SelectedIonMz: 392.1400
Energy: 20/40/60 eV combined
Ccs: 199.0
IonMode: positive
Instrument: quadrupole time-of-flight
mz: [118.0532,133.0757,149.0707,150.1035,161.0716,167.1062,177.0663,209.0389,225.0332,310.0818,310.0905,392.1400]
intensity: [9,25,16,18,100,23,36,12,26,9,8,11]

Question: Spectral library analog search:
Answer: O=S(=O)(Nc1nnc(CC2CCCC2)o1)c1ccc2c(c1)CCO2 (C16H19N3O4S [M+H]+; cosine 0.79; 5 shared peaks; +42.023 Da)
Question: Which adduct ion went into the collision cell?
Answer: [M+H]+
Question: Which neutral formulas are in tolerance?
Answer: C18H22F4NO2P (+0.8 ppm), C17H21N5O4S (+3.3 ppm), C12H19ClF5N7 (+4.2 ppm), C11H26FN5O5S2 (-8.2 ppm); 127 CHNOPSFCl formulas within 10 ppm
Question: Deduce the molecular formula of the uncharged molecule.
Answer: C17H21N5O4S
Question: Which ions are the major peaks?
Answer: 161.0716 C9H9N2O+, 150.1035 C8H12N3+, 133.0757 C8H9N2+
Question: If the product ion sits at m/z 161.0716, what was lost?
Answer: C8H13N3O3S
Question: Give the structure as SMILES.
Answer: Cn1cc(C2OCCC2NS(=O)(=O)c2ccc3c(c2)n(C)c(=O)n3C)cn1
